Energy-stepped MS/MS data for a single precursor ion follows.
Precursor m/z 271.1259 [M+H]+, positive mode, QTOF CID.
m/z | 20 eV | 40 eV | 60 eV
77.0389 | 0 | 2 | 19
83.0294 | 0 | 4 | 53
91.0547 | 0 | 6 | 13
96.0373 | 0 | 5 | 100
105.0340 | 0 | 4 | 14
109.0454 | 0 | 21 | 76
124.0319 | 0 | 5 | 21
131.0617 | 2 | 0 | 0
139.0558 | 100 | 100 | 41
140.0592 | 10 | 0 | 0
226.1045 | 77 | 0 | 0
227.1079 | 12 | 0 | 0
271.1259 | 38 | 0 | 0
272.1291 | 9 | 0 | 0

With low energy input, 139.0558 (C8H8FO+) is the prominent product ion; with high energy input, 96.0373 (C6H5F+) is.
{"fragments": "226.1045 C12H14F2NO+, 139.0558 C8H8FO+, 124.0319 C7H5FO+, 109.0454 C7H6F+, 105.0340 C7H5O+, 96.0373 C6H5F+, 91.0547 C7H7+, 83.0294 C5H4F+", "formula": "C13H16F2N2O2", "smiles": "COc1cccc(CN2CC(F)CC2C(N)=O)c1F", "name": "(2S,4R)-4-fluoro-1-[(2-fluoro-3-methoxyphenyl)methyl]pyrrolidine-2-carboxamide"}
